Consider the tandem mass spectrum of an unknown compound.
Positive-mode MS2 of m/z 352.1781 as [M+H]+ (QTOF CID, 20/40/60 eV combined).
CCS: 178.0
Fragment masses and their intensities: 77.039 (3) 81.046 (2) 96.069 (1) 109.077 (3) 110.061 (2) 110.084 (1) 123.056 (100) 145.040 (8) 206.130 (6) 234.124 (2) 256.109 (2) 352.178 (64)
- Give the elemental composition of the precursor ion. C19H22N5O2+
- Which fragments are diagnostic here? 77.039 = phenyl
- What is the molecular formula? C19H21N5O2
- Double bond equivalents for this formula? 12
- 2D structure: Cc1cc(C(=O)N2CCC(c3nc(-c4ccccc4)no3)CC2)n(C)n1
